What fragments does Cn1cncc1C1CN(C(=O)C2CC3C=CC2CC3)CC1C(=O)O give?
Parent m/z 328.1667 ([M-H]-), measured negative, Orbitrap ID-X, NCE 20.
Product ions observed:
150.092 15 C9H12NO-
328.166 100 C18H22N3O3-
